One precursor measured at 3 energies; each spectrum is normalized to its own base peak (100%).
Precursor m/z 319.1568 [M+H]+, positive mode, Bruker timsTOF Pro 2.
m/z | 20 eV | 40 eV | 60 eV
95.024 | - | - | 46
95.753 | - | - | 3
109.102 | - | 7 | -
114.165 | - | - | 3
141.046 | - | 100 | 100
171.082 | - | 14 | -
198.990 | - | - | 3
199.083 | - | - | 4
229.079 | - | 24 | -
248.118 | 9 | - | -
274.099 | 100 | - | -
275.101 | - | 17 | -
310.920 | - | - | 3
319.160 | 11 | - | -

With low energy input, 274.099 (C14H13FN3O2+) is the prominent product ion; with high energy input, 141.046 (C6H6FN2O+) is.
FORMULA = C16H19FN4O2
SMILES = n1(CCF)cc(C(=O)Nc2cc(C(=O)NCC)ccc2C)cn1
